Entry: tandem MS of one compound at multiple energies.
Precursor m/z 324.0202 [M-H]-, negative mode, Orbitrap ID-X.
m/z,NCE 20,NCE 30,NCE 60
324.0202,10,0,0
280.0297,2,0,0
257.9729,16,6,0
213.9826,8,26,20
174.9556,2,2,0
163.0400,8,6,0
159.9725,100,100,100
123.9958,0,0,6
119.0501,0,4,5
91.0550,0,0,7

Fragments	257.9729 C10H6Cl2NO3-, 213.9826 C9H6Cl2NO-, 159.9725 C6H4Cl2N-
Formula	C15H13Cl2NO3
Smiles	N(C(=O)C1C2C=CC(C2)C1C(=O)O)c1ccc(Cl)c(Cl)c1
